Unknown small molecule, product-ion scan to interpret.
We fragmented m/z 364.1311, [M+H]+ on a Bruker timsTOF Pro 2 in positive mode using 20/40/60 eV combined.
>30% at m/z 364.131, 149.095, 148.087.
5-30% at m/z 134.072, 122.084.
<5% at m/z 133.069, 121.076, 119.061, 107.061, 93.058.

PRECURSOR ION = C15H21F3N3O2S+
FRAGMENTS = 148.087 C8H10N3+; 134.072 C7H8N3+; 122.084 C7H10N2+; 121.076 C7H9N2+; 107.061 C6H7N2+
FORMULA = C15H20F3N3O2S
RDBE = 6
GROUPS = aniline nitrogen; sulfonamide; pyridine; trifluoromethyl
SMILES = CN1CCN(S(=O)(=O)C2CCC(C(F)(F)F)CC2)c2cnccc21
